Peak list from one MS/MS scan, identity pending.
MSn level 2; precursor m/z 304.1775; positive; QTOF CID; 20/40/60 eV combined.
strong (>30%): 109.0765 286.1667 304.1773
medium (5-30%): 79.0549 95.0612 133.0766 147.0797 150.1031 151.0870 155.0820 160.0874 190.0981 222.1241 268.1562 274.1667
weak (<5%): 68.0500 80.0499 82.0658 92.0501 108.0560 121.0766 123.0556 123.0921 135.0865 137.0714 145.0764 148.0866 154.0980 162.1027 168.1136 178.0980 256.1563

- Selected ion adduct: [M+H]+
- So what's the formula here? C15H21N5O2
- In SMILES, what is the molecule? C1COC(c2ccnn2C)C1NC(=O)Cn1nc(C)cc1C
